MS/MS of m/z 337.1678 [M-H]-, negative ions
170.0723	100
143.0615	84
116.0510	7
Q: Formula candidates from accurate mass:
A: C13H28Cl2N6 (-0.5 ppm), C19H22N4O2 (+2.4 ppm), C17H27N2O3P (-2.5 ppm), C11H23F5N4O2 (+2.8 ppm), C15H30O6S (-3.6 ppm); 38 CHNOPSFCl formulas within 10 ppm
Q: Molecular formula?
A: C19H22N4O2
Q: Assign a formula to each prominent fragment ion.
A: 170.0723 C10H8N3-
Q: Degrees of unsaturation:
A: 11
Q: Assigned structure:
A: O=C(Nc1cnc(-c2ccccc2)nc1)NC1CCOC(C2CC2)C1
Q: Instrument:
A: Bruker timsTOF Pro 2
Q: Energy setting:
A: 60 eV
Q: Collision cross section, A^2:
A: 194.5
